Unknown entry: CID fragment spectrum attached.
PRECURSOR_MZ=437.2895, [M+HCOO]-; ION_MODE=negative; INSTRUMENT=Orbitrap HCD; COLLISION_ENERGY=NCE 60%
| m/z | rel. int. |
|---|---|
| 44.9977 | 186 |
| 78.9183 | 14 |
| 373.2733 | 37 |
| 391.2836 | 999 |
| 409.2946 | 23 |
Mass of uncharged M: 392.2927
Write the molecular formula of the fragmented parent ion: C25H41O6-
Assign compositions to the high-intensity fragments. 391.2836 C24H39O4-, 373.2733 C24H37O3-, 44.9977 CHO2-
Deduce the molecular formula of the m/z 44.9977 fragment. CHO2-
Mass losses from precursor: CH2O2 (formic acid from the adduct) to 391.2836
Suggest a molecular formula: C24H40O4
Hydrogen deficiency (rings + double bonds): 5
Class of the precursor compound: Lipids and lipid-like molecules > Steroids and steroid derivatives > Bile acids, alcohols and derivatives
Biosynthetic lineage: Terpenoids > Steroids
What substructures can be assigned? carboxylic acid, alcohol, steroid-type tetracycle
Which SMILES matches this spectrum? CC(CCC(=O)O)C1CCC2C3C(O)CC4CC(O)CCC4(C)C3CCC12C
Literature-reported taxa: Homo sapiens
